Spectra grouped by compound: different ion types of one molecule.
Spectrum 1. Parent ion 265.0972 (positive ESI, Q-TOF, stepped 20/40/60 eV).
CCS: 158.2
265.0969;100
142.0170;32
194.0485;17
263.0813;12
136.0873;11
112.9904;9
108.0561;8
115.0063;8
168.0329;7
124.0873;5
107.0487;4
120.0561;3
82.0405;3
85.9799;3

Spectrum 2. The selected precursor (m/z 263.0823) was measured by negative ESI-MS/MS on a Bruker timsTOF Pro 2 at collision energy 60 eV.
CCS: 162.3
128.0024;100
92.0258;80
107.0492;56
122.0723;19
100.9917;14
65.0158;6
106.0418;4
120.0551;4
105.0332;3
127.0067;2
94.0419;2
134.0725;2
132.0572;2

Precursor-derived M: 264.0899 from 265.0972 as [M+H]+; 264.0896 from 263.0823 as [M-H]-.
Q: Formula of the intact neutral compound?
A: C11H13ClN6
Q: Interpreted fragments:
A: from the [M-H]- precursor, 128.0024 C4H3ClN3-, 122.0723 C6H8N3-, 107.0492 C5H5N3-, 106.0418 C5H4N3-, 92.0258 C4H2N3-
Q: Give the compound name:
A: 5-chloro-2-[4-(4H-1,2,4-triazol-3-yl)piperidin-1-yl]pyrimidine
Q: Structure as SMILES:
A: Clc1cnc(N2CCC(c3nnc[nH]3)CC2)nc1
